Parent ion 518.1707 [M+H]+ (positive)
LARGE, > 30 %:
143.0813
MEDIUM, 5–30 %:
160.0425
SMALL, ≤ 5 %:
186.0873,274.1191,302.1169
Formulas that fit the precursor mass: C23H27N5O7S (+0.6 ppm), C16H30ClF5N5O4P (-1.9 ppm), C16H30ClFN7O7P (+3.4 ppm), C24H28N3O8P (+3.9 ppm); 209 CHNOPSFCl formulas within 5 ppm
MolecularFormula: C23H27N5O7S
Predicted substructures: carboxylic acid; amide; lactam; imide; urea; thioether; benzene ring
Top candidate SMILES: CCN1CCN(C(=O)NC(C(=O)NC2C(=O)N3C2SC(C)(C)C3C(=O)O)c2ccccc2)C(=O)C1=O
Name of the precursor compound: piperacillin
Instrument: Orbitrap ID-X
Collision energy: NCE 15
